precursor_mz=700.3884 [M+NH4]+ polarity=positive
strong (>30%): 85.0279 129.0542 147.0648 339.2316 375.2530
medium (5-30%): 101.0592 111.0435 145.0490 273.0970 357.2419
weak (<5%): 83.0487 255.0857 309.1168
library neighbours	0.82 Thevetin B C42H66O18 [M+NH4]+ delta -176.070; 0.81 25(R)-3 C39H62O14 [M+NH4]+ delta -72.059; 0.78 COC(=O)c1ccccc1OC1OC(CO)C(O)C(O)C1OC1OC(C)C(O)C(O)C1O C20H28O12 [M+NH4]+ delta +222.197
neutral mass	682.3564
formula	C35H54O13
class	Steroid lactones
np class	Terpenoids / Steroids
smiles	CC1OC(OC2CCC3(C)C(CCC4C3CCC3(C)C(C5=CC(=O)OC5)CCC43O)C2)C(OC2OC(CO)C(O)C(O)C2O)C(O)C1O
reported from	Digitalis lanata
instrument	Orbitrap ID-X
collision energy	NCE 20
